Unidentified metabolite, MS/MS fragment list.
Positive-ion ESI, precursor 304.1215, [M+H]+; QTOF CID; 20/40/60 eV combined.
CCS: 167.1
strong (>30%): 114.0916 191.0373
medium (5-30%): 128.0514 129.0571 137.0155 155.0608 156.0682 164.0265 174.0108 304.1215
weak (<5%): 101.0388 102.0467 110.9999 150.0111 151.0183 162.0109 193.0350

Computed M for [M+H]+: 304.1215 - 1.0073 = 303.1142
Accurate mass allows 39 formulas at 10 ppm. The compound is C16H18ClN3O (+1.3 ppm, 9 rings plus double bonds).
The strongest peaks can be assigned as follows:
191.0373 C10H8ClN2+, loss of C6H11NO
174.0108 C10H5ClN+, loss of C6H14N2O
156.0682 C10H8N2+, loss of C6H11ClNO
155.0608 C10H7N2+, loss of C6H12ClNO
114.0916 C6H12NO+, loss of C10H7ClN2
Name: rac-(1R,6R)-3-{[3-(3-chlorophenyl)-1H-pyrazol-4-yl]methyl}-3-azabicyclo[4.1.0]heptan-1-ol; Formula: C16H18ClN3O; SMILES: OC12CC1CCN(Cc1c[nH]nc1-c1cccc(Cl)c1)C2
